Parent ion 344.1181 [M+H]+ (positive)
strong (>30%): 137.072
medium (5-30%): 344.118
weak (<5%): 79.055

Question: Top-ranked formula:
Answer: C16H17N5O2S
Question: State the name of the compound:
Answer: N-[3-(4-methoxyphenyl)-1,2,4-thiadiazol-5-yl]-1,3,5-trimethyl-1H-pyrazole-4-carboxamide
Question: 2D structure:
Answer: Cc1nn(C)c(C)c1C(=O)Nc1nc(-c2ccc(OC)cc2)ns1
Question: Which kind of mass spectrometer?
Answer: Bruker timsTOF Pro 2
Question: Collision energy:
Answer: stepped 20/40/60 eV
Question: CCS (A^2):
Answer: 183.7
